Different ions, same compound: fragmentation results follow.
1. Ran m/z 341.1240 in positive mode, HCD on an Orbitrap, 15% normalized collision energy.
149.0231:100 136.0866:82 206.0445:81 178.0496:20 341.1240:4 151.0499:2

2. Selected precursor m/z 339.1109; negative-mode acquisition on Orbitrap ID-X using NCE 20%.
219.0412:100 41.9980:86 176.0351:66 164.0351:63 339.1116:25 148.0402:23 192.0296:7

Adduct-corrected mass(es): 340.1167 from 341.1240 as [M+H]+, 340.1182 from 339.1109 as [M-H]-.
Molecular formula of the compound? C17H16N4O4. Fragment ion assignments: from the [M+H]+ precursor, 178.0496 C9H8NO3+, 149.0231 C8H5O3+, 136.0866 C7H10N3+. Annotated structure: CCn1cccc1-c1noc(CNC(=O)c2ccc3c(c2)OCO3)n1.
